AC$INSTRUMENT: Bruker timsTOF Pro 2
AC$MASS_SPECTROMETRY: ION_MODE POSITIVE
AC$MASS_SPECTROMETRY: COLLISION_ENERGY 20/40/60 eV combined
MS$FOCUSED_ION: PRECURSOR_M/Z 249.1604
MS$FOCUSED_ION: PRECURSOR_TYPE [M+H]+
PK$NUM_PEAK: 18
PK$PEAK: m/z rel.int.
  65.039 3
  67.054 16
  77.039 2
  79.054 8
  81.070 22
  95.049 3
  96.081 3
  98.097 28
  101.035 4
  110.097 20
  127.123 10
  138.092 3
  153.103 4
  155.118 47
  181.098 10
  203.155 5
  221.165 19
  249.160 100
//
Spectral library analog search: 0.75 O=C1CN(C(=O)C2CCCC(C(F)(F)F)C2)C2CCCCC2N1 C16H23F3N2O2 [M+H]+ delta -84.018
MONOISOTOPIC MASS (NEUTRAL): 248.1525
Which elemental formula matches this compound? C14H20N2O2
Proposed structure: O=C1CN(C(=O)C2CC=CC2)C2CCCCC2N1
